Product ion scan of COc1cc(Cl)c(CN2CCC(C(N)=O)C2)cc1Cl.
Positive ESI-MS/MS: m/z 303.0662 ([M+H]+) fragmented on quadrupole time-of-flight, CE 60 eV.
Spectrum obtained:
peak_mz,I (%),annotation
73.008,4,
74.016,24,
75.024,63,
84.985,8,
111.000,100,C6H4Cl+
125.016,9,C7H6Cl+
138.995,30,C7H4ClO+
145.969,8,C6H4Cl2+
158.976,3,C7H5Cl2+
188.988,56,C8H7Cl2O+
